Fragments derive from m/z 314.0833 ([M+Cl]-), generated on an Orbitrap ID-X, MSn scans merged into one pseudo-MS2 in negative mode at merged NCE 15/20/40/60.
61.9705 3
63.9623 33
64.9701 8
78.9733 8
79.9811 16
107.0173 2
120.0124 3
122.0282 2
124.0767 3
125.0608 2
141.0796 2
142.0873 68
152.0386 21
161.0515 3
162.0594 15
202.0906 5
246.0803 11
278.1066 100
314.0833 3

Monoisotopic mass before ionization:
279.1140
State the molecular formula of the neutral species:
C11H21NO5S
What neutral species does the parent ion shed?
ClH (hydrogen chloride) to 278.1066
Equivalents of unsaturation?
2
Proposed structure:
COCC(C)S(=O)(=O)NC1CCC(C(=O)O)CC1
